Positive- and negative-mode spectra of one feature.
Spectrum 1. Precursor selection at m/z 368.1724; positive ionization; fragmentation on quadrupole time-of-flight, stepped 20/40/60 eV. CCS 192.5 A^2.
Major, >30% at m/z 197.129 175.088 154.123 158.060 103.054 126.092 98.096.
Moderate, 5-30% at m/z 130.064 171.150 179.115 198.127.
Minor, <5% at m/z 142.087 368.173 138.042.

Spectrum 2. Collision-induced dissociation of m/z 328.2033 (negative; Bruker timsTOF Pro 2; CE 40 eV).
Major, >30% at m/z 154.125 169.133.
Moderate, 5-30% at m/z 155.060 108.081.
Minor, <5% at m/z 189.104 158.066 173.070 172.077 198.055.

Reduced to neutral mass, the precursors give 329.2092 from 368.1724 as [M+K]+, 329.2106 from 328.2033 as [M-H]-.
1. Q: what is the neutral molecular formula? C19H27N3O2
2. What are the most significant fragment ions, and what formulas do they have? from the [M+K]+ precursor, 197.129 C10H17N2O2+, 158.060 C10H8NO+, 154.123 C9H16NO+, 126.092 C7H12NO+, 103.054 C8H7+
3. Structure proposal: NC(=O)C1Cc2ccccc2CN1CC(=O)NCC1CCCCC1
4. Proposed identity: 2-{[(cyclohexylmethyl)carbamoyl]methyl}-1,2,3,4-tetrahydroisoquinoline-3-carboxamide
